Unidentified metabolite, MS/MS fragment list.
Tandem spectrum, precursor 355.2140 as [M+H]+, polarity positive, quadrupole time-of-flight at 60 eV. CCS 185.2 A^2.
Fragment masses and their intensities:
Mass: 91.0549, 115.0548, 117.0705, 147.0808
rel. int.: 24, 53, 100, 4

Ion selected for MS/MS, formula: C20H27N4O2+. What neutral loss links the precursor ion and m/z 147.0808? C10H16N4O. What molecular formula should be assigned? C20H26N4O2. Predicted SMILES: Cn1c(C2C(C3CC3)CCN2Cc2ccc3c(c2)COCC3)n[nH]c1=O.
